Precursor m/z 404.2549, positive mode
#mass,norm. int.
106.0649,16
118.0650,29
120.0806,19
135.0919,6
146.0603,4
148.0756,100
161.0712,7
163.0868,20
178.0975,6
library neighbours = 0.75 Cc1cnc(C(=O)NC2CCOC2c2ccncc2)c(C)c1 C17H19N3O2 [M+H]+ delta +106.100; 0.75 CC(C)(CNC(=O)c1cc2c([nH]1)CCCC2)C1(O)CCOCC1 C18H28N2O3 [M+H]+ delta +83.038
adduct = [M+H]+
formula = C22H33N3O4
groups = ester; amide; secondary amine; pyridine
smiles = O=C(CCc1ccc(CNC(C(=O)OC2CCCC2)C2CCCCC2)cn1)NO
name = HDAC-IN-3
instrument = Orbitrap ID-X
collision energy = NCE 60%
